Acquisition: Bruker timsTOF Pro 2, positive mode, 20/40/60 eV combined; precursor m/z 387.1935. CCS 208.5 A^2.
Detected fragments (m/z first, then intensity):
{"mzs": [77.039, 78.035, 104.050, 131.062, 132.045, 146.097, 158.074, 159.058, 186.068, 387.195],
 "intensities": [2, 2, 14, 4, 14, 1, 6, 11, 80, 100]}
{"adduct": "[M+H]+", "formula": "C22H22N6O", "smiles": "Cc1ccc(C)c(-n2ncc(NC(=O)c3ccc(-n4cncn4)cc3C)c2C)c1"}
